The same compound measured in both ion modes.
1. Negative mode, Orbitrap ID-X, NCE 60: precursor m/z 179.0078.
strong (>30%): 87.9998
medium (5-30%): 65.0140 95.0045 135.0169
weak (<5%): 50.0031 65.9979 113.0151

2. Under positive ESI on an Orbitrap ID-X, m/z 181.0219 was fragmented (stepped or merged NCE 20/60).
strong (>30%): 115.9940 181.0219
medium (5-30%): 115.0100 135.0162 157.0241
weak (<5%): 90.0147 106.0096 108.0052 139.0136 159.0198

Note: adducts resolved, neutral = 180.0151 from 179.0078 as [M-H]-, 180.0146 from 181.0219 as [M+H]+.
1. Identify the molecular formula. C5H3F3N2O2
2. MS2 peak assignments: from the [M-H]- precursor, 135.0169 C4H2F3N2-; 113.0151 C4H2FN2O-; 95.0045 C4FN2-; 65.0140 C3HN2-
3. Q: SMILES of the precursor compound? O=C(O)c1nc[nH]c1C(F)(F)F
